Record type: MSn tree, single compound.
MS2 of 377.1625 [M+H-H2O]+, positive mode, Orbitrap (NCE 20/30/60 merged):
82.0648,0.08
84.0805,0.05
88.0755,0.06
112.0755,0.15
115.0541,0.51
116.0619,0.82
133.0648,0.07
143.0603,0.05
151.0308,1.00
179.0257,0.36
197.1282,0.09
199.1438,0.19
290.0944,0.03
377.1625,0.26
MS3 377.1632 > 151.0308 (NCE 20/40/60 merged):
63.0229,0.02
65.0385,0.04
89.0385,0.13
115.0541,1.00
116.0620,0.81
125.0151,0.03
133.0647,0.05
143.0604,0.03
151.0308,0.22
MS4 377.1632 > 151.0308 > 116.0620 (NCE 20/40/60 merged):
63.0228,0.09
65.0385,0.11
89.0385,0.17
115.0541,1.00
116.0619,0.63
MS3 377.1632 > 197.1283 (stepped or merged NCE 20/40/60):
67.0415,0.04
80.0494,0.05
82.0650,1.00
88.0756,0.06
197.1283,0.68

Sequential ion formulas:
C20H26ClN2O3+ -(C11H18N2O3)-> C9H8Cl+ -(Cl)-> C9H8+
C20H26ClN2O3+ -(C10H9ClO)-> C10H17N2O2+
{"formula": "C20H27ClN2O4", "smiles": "C1CC(C(=O)N2CCOCC2)CCN1C(=O)C(O)(CC)c1cccc(Cl)c1"}
